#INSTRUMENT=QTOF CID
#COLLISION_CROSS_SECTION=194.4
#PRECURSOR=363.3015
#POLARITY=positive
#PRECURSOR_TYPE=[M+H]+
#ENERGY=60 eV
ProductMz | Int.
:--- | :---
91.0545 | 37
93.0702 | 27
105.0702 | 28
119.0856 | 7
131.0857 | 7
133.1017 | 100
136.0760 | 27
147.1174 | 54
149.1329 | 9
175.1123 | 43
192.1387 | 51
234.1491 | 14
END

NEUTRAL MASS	362.2933
CANDIDATE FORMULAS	C19H39FN2O3 (-0.7 ppm), C22H38N2O2 (+2.5 ppm), C21H43ClO2 (-2.6 ppm), C17H39ClN6 (+4.8 ppm); 12 CHNOPSFCl formulas within 10 ppm
FORMULA	C22H38N2O2
SMILES	CC(C)(C)NC(=O)CC12CC3CC(C1)CC(CC(=O)NC(C)(C)C)(C3)C2
NAME	N-tert-butyl-2-{3-[(tert-butylcarbamoyl)methyl]adamantan-1-yl}acetamide
